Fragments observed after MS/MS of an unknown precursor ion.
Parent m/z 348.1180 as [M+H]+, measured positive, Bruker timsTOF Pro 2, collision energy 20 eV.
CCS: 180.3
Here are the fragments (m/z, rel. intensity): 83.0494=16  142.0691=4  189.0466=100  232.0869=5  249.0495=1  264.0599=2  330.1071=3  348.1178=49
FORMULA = C17H18FN3O2S
SMILES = O=C(c1ccn(-c2ccc(F)cc2)n1)N1CCSC2COCCC21
